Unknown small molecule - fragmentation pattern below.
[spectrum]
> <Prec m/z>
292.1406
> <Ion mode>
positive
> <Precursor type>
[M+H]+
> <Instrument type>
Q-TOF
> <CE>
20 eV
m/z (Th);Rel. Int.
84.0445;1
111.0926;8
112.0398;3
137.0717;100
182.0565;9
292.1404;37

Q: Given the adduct [M+H]+, what is the neutral mass? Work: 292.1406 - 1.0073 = 291.1333 Da.
10 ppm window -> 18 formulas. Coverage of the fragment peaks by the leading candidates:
C13H17N5O3 +0.6 ppm, 100%
C11H19F2N5S +1.4 ppm, 98%
C10H18FN5O4 -3.3 ppm, 93%
C8H18ClN9O +3.6 ppm, 100%
C11H22N3O4P -5.0 ppm, 93%
Result: C13H17N5O3 (+0.6 ppm, RDBE 8). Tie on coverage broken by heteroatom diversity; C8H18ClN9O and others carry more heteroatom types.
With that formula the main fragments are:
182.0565 C7H8N3O3+, loss of C6H10N2
137.0717 C7H9N2O+, loss of C6H9N3O2
111.0926 C6H11N2+, loss of C7H7N3O3
Rough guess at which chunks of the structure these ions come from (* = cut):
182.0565 *C(=O)N1CCOCC1c1ncon1
137.0717 *C(=O)c1c(C)nn(C)c1C
111.0926 *c1c(C)nn(C)c1C
In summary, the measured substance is Cc1nn(C)c(C)c1C(=O)N1CCOCC1c1ncon1, of composition C13H17N5O3.
